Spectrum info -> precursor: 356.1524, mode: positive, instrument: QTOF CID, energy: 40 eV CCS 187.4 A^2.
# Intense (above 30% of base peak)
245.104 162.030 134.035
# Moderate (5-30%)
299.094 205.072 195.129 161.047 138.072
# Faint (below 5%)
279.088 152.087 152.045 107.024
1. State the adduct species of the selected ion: [M+H]+
2. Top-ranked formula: C18H18FN5O2
3. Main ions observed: 245.104 C12H13N4O2+, 162.030 C7H4N3O2+, 134.035 C6H4N3O+
4. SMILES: CC1CN(C(=O)c2ccc3[nH]c(=O)[nH]c3n2)CCN1c1ccccc1F
